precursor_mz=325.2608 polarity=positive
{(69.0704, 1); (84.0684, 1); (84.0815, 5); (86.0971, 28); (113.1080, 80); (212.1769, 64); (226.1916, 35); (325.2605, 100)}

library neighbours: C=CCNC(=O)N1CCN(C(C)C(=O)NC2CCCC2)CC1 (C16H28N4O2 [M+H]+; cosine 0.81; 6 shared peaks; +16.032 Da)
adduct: [M+H]+
candidate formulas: C10H32N10S (+1.0 ppm), C17H32N4O2 (+3.1 ppm), C10H29FN10O (+7.8 ppm), C12H30F2N8 (-8.1 ppm); 7 CHNOPSFCl formulas within 10 ppm
formula: C17H32N4O2
rdbe: 4
smiles: CC(C(=O)N1CCCC1)N1CCN(C(=O)C(N)C(C)(C)C)CC1
instrument: Bruker timsTOF Pro 2
collision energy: 20/40/60 eV combined
ccs: 178.5
